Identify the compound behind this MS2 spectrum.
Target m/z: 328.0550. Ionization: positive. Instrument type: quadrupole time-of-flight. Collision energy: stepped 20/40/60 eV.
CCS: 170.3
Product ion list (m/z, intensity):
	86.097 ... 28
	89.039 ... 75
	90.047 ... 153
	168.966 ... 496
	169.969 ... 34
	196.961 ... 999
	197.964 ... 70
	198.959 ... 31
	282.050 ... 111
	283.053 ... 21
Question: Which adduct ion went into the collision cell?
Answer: [M+H]+
Question: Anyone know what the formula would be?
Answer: C14H18BrNO3
Question: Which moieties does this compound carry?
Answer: carboxylic acid, amide, benzene ring, aryl bromide
Question: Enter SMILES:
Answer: Cc1cc(Br)cc(C(=O)NC(CC(C)C)C(=O)O)c1
